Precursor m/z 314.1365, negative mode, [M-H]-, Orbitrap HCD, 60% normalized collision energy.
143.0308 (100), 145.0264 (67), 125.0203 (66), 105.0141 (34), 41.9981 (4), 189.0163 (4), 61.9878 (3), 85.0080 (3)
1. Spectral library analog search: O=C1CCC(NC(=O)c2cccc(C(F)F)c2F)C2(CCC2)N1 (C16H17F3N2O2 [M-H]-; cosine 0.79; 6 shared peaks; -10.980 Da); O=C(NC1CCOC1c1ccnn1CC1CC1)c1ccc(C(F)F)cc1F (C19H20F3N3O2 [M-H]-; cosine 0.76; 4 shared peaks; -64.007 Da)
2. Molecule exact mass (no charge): 315.1446
3. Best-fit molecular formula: C16H20F3NO2
4. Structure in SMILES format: CC(C)(NC(=O)c1ccc(C(F)F)c(F)c1)C1CCOCC1
